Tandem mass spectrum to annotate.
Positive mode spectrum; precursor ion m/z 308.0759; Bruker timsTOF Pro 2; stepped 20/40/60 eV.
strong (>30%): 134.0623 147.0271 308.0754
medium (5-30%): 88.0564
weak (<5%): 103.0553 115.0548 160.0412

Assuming [M+H]+, what neutral mass results? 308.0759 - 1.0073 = 307.0686 Da.
Formula: C15H14FNO3S, +2.5 ppm, RDBE 9 (one of 58 candidates at 10 ppm).
Key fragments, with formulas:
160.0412 C6H7FNO3+, loss of C9H8S
134.0623 C5H9FNO2+, loss of C10H6OS
88.0564 C4H7FN+, loss of C11H8O3S
Matched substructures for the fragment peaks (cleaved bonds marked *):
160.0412 *C(=O)N1CCC(F)(C(=O)O)C1
134.0623 *N1CCC(F)(C(=O)O)C1
88.0564 *N1CCC(*)(F)C1
Structure: O=C(Cc1csc2ccccc12)N1CCC(F)(C(=O)O)C1 (C15H14FNO3S).
